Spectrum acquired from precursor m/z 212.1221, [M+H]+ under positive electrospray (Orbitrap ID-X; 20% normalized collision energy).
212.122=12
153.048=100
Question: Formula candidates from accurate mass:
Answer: C10H17N3S (+2.4 ppm), C7H18FN3OS (-3.0 ppm), C9H19ClFNO (+4.3 ppm)
Question: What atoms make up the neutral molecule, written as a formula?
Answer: C10H17N3S
Question: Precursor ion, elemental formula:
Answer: C10H18N3S+
Question: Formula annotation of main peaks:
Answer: 153.048 C7H9N2S+
Question: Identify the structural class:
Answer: Organonitrogen compounds / Amines
Question: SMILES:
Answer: CCCNC1CCc2nc(N)sc2C1
